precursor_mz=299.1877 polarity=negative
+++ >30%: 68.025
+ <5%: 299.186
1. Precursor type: [M-H]-
2. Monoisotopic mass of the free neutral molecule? 300.1950
3. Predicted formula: C17H24N4O
4. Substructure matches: amide; benzene ring
5. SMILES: CCCc1ccc(C(=O)NC(Cn2ccnn2)C(C)C)cc1
6. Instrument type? Orbitrap ID-X
7. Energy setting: 20% (normalized)
